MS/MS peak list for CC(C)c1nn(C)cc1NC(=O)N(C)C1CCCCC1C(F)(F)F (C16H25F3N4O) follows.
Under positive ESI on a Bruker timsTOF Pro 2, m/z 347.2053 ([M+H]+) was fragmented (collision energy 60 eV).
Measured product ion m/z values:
mz,RelativeIntensity [%]
69.0453,4
81.0454,10
82.0528,5
96.0562,9
97.0401,5
107.0245,3
109.0449,3
111.0610,4
124.0509,100
150.0665,4
151.0741,2
166.0978,18
CCS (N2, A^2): 186.0
